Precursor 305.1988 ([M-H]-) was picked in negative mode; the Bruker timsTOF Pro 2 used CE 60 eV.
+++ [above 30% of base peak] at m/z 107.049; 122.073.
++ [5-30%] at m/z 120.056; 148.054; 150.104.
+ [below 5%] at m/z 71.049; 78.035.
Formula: C16H26N4O2
Name: N-(3-cyclobutyl-1-methyl-1H-pyrazol-5-yl)-2-ethyl-2-methylmorpholine-4-carboxamide
Smiles: CCC1(C)CN(C(=O)Nc2cc(C3CCC3)nn2C)CCO1
